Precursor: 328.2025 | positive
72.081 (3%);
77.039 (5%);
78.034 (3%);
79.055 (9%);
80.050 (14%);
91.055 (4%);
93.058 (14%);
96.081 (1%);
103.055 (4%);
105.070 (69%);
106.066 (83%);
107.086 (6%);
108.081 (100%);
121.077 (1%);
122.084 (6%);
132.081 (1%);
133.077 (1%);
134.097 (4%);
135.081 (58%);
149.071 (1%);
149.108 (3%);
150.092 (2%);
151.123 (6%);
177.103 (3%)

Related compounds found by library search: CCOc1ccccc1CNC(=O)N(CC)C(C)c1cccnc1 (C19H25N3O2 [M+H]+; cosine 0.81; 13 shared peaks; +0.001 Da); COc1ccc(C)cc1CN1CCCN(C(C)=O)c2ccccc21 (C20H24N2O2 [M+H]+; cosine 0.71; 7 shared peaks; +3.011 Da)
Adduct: [M+H]+
What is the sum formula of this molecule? C19H25N3O2
Give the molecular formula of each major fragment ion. 108.081 C7H10N+; 106.066 C7H8N+; 105.070 C8H9+
Interpret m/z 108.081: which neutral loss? C12H16N2O2
What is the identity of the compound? 3-ethyl-1-[(2-methoxy-4-methylphenyl)methyl]-3-[1-(pyridin-3-yl)ethyl]urea
In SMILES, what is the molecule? CCN(C(=O)NCc1ccc(C)cc1OC)C(C)c1cccnc1
Instrument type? Bruker timsTOF Pro 2
Energy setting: 40 eV
Collision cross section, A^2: 174.7
